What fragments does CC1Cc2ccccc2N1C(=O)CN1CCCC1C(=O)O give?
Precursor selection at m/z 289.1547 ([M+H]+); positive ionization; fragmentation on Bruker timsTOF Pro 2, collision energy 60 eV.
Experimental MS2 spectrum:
pk 70.0662 19 C4H8N+; pk 80.0499 3 C5H6N+; pk 82.0667 18 C5H8N+; pk 100.0764 100 C5H10NO+; pk 104.0500 7 C7H6N+; pk 117.0576 5 C8H7N+; pk 118.0650 9 C8H8N+; pk 128.0721 4 C6H10NO2+; pk 129.0778 6 C6H11NO2+; pk 130.0661 5 C9H8N+; pk 146.0963 15 C10H12N+.
Collision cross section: 171.4
